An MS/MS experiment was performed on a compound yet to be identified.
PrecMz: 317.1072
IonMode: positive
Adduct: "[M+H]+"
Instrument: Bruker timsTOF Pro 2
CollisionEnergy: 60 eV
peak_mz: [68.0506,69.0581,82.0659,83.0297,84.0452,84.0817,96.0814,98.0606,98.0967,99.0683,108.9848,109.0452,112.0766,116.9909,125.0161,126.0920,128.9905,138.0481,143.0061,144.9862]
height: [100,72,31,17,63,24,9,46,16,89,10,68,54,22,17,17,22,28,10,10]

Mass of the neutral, [M+H]+ basis: 317.1072 - 1.0073 = 316.0999 Da
Formula: C14H18ClFN2O3, +2.9 ppm, RDBE 6 (one of 61 candidates at 10 ppm).
Sub-formulas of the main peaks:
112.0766 C6H10NO+, loss of C8H9ClFNO2
109.0452 C7H6F+, loss of C7H13ClN2O3; fluorobenzyl
99.0683 C5H9NO+, loss of C9H10ClFNO2
98.0606 C5H8NO+, loss of C9H11ClFNO2
84.0817 C5H10N+, loss of C9H9ClFNO3
84.0452 C4H6NO+, loss of C10H13ClFNO2
82.0659 C5H8N+, loss of C9H11ClFNO3
69.0581 C4H7N+, loss of C10H12ClFNO3
68.0506 C4H6N+, loss of C10H13ClFNO3
Fragment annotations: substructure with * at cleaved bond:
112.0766 *CN1CCOC(C)C1*
99.0683 *C1C(C)OCCN1*
98.0606 *C1C(C)OCCN1*
84.0452 *C(C)C(*)C(N)=O
Spectrum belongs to (2R,3S)-4-[2-(2-chloro-4-fluorophenoxy)ethyl]-2-methylmorpholine-3-carboxamide (C14H18ClFN2O3); structure given as CC1OCCN(CCOc2ccc(F)cc2Cl)C1C(N)=O.
